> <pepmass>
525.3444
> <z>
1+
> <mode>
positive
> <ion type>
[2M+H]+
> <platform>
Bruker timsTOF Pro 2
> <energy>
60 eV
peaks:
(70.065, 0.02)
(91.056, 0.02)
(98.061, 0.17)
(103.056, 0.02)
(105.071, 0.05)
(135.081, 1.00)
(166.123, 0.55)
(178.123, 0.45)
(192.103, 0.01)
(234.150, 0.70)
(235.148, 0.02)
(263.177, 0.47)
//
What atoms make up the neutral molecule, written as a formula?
C15H22N2O2
Are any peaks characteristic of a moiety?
91.056 = benzyl/tropylium
List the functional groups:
amide, methoxy, secondary amine, benzene ring, pyrrolidine
Which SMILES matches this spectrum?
COc1ccccc1CCN(C)C(=O)C1CCNC1
